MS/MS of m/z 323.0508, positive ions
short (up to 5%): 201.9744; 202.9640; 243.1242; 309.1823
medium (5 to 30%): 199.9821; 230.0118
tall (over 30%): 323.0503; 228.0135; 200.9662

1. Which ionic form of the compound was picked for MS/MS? [M+H]+
2. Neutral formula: C13H15BrN4O
3. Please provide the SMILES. c1(C(=O)N(CC)c2cccnc2)nn(C)c(C)c1Br
4. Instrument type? Bruker timsTOF Pro 2
5. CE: 20 eV
6. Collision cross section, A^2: 168.8
